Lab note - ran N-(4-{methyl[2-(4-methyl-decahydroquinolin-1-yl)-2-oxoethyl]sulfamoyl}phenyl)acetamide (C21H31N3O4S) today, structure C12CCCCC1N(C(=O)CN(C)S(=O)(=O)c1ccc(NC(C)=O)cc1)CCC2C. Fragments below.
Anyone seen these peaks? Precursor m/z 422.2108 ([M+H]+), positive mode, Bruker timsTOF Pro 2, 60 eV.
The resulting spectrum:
Product m/z	Abundance
92.0504	0.13
93.0352	0.25
108.0454	0.40
134.0609	1.00
150.0559	0.04
156.0122	0.07
162.0671	0.04
198.0230	0.20
